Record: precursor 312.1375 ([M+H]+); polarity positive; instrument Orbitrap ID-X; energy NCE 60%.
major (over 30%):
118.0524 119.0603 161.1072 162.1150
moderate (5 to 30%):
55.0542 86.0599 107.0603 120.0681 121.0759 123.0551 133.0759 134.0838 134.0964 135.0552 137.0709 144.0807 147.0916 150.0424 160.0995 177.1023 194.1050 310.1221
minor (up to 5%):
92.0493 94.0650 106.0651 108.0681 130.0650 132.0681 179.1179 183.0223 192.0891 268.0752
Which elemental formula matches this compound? C14H21N3O3S. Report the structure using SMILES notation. Nc1cc(S(=O)(=O)N2CCOCC2)ccc1N1CCCC1.
